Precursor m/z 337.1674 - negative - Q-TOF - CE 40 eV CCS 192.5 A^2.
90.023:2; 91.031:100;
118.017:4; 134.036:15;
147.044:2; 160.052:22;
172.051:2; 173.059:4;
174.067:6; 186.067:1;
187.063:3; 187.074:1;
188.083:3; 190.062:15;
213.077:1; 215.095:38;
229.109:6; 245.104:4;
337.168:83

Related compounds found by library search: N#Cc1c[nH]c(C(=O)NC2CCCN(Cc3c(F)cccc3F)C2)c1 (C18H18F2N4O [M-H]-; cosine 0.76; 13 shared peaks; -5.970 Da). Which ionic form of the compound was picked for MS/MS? [M-H]-. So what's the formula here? C19H22N4O2. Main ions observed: 215.095 C11H11N4O-; 160.052 C8H6N3O-; 91.031 C5H3N2-. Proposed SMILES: C(O)C1CCN(Cc2ccccc2)CC1NC(=O)c1cc(C#N)c[nH]1.
